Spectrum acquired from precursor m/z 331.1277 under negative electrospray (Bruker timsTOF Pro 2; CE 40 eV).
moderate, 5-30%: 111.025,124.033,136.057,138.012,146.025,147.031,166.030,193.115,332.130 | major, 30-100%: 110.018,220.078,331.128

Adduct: [M-H]-
Fragments: 220.078 C12H11FNO2-, 193.115 C11H14FN2-, 166.030 C8H5FNO2-, 146.025 C8H4NO2-, 138.012 C7H3FO2-, 124.033 C7H5FO-, 110.018 C6H3FO-
Formula: C18H18F2N2O2
Rdbe: 10
Groups: amide; phenol; aniline nitrogen; benzene ring; piperidine; aryl fluoride
Smiles: O=C(c1ccc(O)cc1F)N1CCC(Nc2ccc(F)cc2)CC1
